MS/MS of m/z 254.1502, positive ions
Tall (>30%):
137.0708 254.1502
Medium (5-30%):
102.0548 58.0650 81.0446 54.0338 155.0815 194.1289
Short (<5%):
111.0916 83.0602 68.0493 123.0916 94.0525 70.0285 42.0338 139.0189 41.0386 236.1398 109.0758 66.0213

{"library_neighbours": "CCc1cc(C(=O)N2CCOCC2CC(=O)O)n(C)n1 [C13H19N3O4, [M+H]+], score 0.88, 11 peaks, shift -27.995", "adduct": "[M+H]+", "formula": "C12H19N3O3", "fragments": "194.1289 C10H16N3O+; 137.0708 C7H9N2O+; 111.0916 C6H11N2+; 102.0548 C4H8NO2+; 83.0602 C4H7N2+; 81.0446 C4H5N2+; 58.0650 C3H8N+; 54.0338 C3H4N+", "rdbe": "5", "groups": "carboxylic acid; amide; pyrazole", "smiles": "CCc1cc(C(=O)N(CC)CCC(=O)O)n(C)n1", "instrument": "Orbitrap ID-X, MSn scans merged into one pseudo-MS2", "collision_energy": "merged NCE 20/30/40/60"}
